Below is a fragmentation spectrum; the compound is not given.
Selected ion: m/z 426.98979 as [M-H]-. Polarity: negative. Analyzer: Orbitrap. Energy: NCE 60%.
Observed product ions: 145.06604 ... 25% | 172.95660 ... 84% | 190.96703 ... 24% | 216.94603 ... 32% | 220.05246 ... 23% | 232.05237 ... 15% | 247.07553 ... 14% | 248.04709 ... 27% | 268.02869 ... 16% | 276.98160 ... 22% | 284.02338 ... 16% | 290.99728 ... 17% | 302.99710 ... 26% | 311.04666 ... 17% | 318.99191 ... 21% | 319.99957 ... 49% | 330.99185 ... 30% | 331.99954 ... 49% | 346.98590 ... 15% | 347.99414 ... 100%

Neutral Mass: 427.9985
Precursor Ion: C19H14Cl3O5-
Fragments: 347.99414 C17H10Cl2O4-; 331.99954 C17H10Cl2O3-; 172.95660 C7H3Cl2O-
Formula: C19H15Cl3O5
Rdbe: 11
Class: Phenylpropanoids and polyketides / Depsides and depsidones
Smiles: Cc1c(Cl)c(O)c(Cl)c2c1C(=O)Oc1c(C)c(O)c(Cl)c(C(C)=CC)c1O2
Name: Ustin
